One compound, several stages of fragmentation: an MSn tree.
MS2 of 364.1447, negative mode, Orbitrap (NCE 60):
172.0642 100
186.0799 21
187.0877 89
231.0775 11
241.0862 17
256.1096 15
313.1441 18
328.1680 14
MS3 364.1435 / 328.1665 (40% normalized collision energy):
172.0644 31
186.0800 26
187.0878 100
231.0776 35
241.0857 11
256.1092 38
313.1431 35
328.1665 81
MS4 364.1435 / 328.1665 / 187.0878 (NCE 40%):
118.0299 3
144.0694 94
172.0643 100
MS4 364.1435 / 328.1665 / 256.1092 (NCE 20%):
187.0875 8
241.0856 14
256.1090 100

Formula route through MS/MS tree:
C18H23ClN3O3-, minus ClH gives C18H22N3O3-, minus C7H11NO2 gives C11H11N2O-
C18H23ClN3O3-, minus ClH gives C18H22N3O3-, minus C4H8O gives C14H14N3O2-
Question: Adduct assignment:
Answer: [M+Cl]-
Question: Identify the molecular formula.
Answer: C18H23N3O3
Question: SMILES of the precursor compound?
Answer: COc1cccc(-c2nc(C(=O)N3CCOCC3(C)C)c(C)[nH]2)c1
